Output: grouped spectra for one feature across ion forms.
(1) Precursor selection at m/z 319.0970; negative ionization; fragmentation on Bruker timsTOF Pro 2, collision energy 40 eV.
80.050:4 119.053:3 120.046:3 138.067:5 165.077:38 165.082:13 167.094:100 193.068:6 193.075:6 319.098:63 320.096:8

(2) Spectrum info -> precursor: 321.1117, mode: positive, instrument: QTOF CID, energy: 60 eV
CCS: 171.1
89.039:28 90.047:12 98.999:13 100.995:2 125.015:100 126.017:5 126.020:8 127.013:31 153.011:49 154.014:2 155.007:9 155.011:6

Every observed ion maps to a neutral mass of 320.1043 from 319.0970 as [M-H]-; 320.1044 from 321.1117 as [M+H]+.
formula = C15H17ClN4O2
fragments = from the [M-H]- precursor, 167.094 C7H11N4O-; 165.077 C7H9N4O-; 138.067 C6H8N3O-; 80.050 C5H6N-
smiles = Cc1ccc(C(=O)N2CCCC(c3nc(=O)[nH][nH]3)C2)c(Cl)c1
